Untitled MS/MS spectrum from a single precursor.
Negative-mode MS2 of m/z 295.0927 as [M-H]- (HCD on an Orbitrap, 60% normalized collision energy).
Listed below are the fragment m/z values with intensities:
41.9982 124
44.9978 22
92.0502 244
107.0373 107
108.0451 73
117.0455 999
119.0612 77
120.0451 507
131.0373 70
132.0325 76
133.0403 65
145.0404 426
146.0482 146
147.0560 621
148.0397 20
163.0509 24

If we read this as [M-H]-, the neutral should be 295.0927 + 1.0073 = 296.1000 Da.
Against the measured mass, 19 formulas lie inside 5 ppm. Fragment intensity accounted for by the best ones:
C14H17FN2O2S +1.7 ppm, 100%
C13H16N2O6 -2.9 ppm, 100%
C9H12F4N6O -3.0 ppm, 86%
Coverage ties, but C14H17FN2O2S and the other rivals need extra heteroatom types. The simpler C13H16N2O6 is right (-2.9 ppm; RDBE 7).
Given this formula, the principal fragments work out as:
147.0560 C8H7N2O-, loss of C5H8O5
145.0404 C8H5N2O-, loss of C5H10O5
120.0451 C7H6NO-, loss of C6H9NO5
117.0455 C7H5N2-, loss of C6H10O6
92.0502 C6H6N-, loss of C7H9NO6
Fragment-to-structure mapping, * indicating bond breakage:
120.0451 *c1cccc(NC=O)c1*
Name: N--Formylantimycic acid methyl ester; Formula: C13H16N2O6; SMILES: COC(=O)C(NC(=O)c1cccc(NC=O)c1O)C(C)O
